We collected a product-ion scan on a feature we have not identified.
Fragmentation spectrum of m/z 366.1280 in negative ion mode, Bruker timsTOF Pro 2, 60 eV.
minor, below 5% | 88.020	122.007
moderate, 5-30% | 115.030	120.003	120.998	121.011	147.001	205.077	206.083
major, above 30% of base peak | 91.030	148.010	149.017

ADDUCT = [M-H]-
FORMULA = C20H21N3O2S
SMILES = O=C(c1ccc(-c2cc[nH]n2)s1)N(Cc1ccccc1)CC1(CO)CC1
NAME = N-benzyl-N-{[1-(hydroxymethyl)cyclopropyl]methyl}-5-(1H-pyrazol-3-yl)thiophene-2-carboxamide
